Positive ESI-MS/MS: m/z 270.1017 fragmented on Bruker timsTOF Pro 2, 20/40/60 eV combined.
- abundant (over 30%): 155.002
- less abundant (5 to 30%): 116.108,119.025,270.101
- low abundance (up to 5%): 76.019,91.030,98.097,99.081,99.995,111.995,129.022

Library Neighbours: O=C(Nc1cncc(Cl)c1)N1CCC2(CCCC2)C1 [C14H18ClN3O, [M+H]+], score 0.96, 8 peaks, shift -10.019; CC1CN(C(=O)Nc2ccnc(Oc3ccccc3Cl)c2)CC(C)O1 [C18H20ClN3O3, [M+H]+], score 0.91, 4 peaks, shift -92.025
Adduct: [M+H]+
Formula: C12H16ClN3O2
Fragments: 155.002 C6H4ClN2O+, 119.025 C6H3N2O+, 116.108 C6H14NO+, 91.030 C5H3N2+
Smiles: CC1(CO)CCCN1C(=O)Nc1cncc(Cl)c1
Name: N-(5-chloropyridin-3-yl)-2-(hydroxymethyl)-2-methylpyrrolidine-1-carboxamide
